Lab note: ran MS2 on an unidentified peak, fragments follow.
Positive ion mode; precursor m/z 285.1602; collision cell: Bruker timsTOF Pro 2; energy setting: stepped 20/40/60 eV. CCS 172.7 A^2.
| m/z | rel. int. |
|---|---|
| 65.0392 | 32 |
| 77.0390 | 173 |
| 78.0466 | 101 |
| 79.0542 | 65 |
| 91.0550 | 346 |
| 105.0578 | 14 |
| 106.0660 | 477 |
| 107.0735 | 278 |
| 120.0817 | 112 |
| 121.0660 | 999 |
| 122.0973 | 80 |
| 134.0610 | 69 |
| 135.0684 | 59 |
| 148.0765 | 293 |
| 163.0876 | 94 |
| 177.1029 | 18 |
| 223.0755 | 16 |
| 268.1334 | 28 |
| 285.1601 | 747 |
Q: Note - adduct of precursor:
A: [M+H]+
Q: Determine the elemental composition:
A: C17H20N2O2
Q: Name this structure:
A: 3-(dimethylamino)-N-[(3-methoxyphenyl)methyl]benzamide
Q: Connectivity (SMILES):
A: COc1cccc(CNC(=O)c2cccc(N(C)C)c2)c1
